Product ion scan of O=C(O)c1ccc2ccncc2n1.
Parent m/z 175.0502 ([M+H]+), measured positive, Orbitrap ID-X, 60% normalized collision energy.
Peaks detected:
51.023 / 9, 53.039 / 3, 77.039 / 13, 78.034 / 11, 92.050 / 2, 95.049 / 30, 96.045 / 47, 104.050 / 73, 105.045 / 7, 120.045 / 3, 129.045 / 10, 131.061 / 100, 147.056 / 7
